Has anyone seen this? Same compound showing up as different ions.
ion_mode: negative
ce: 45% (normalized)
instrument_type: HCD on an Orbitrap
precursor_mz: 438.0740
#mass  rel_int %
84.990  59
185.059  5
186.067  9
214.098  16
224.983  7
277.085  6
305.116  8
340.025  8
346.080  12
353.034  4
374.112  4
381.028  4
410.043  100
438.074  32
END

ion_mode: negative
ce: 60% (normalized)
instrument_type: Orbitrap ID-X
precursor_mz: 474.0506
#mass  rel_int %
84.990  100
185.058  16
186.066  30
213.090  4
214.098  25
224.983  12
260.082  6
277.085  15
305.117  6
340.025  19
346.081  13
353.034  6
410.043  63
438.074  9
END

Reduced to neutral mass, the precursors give 439.0813 from 438.0740 as [M-H]-; 439.0812 from 474.0506 as [M+Cl]-.
What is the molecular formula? C19H16F3N3O4S. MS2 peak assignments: from the [M+Cl]- precursor, 438.074 C19H15F3N3O4S-; 410.043 C17H11F3N3O4S-; 214.098 C12H12N3O-. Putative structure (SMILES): CCOc1ccc(-c2cccc(NS(=O)(=O)c3ccc(OC(F)(F)F)cc3)c2)nn1.
